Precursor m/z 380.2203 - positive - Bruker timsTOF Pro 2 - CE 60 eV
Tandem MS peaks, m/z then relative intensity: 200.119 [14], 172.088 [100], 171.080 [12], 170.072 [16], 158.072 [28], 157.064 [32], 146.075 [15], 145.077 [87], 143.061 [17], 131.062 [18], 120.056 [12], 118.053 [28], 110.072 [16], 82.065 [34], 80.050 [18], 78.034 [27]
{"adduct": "[M+H]+", "fragments": "172.088 C10H10N3+, 145.077 C9H9N2+, 82.065 C5H8N+", "formula": "C20H25N7O", "smiles": "CC1(C)Cc2c(cnn2-c2ccccn2)CN(C(=O)CCCc2c[nH]nn2)C1"}
